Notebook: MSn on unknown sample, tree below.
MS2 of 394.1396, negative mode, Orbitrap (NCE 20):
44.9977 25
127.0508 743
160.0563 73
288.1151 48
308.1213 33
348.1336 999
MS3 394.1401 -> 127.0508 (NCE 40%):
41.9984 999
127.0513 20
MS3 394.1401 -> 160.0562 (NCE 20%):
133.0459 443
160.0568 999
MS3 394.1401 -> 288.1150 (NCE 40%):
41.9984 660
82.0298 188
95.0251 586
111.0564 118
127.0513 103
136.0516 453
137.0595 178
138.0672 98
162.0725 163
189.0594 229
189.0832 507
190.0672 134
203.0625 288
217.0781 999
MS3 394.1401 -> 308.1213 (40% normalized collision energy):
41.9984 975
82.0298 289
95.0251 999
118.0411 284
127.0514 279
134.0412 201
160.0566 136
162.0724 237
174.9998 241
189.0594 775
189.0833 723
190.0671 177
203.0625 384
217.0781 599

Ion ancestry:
C16H20F4N3O4- -(C11H13F4NO2)-> C5H7N2O2-
C16H20F4N3O4- -(C6H13F3N2O4)-> C10H7FN-
C16H20F4N3O4- -(CH5F3O2)-> C15H15FN3O2-
C16H20F4N3O4- -(CH4F2O2)-> C15H16F2N3O2-
{"adduct": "[M+HCOO]-", "formula": "C15H19F4N3O2", "smiles": "CCNC(=O)CNC(=O)C(NCC(F)(F)F)c1ccc(F)cc1C"}
